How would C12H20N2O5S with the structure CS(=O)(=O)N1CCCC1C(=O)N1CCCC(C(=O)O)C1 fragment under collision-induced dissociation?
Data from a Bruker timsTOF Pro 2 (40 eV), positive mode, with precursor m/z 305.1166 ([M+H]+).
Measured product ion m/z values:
[70.065, 179] C4H8N+
[84.081, 39] C5H10N+
[112.076, 49] C6H10NO+
[140.071, 55] C7H10NO2+
[148.043, 999] C5H10NO2S+
